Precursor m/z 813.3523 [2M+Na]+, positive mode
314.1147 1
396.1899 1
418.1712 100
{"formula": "C20H24F3N3O2", "precursor_ion": "C40H48F6N6NaO4+", "instrument": "Bruker timsTOF Pro 2", "collision_energy": "60 eV", "ccs": "267.6"}
